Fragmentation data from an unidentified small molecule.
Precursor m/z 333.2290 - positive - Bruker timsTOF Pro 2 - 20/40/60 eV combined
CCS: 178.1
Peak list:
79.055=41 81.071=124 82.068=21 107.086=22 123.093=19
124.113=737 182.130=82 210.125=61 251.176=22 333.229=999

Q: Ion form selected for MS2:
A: [M+H]+
Q: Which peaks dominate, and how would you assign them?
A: 210.125 C10H16N3O2+; 182.130 C9H16N3O+; 124.113 C8H14N+; 81.071 C6H9+; 79.055 C6H7+
Q: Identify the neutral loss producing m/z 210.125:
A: C8H13N
Q: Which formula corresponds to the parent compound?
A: C18H28N4O2
Q: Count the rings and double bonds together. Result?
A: 7
Q: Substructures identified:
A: amide; secondary amine; morpholine; pyrrolidine; pyrazole
Q: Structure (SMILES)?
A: c1nn(C)cc1C1(C)CN(C(=O)C2CC3CCCCC3N2)CCO1
